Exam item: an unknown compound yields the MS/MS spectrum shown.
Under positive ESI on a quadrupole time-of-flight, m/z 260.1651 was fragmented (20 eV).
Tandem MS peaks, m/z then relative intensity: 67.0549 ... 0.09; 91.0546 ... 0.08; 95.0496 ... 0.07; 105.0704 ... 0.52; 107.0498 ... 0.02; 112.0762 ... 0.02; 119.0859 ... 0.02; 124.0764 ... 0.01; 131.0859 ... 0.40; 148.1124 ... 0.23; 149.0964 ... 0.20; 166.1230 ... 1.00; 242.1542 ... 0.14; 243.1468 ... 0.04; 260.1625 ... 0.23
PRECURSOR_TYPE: [M+H]+. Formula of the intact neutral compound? C16H21NO2. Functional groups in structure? amide, alcohol, benzene ring. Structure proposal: C(=O)(NC(CO)C(C)c1ccccc1)C1CC=CC1.
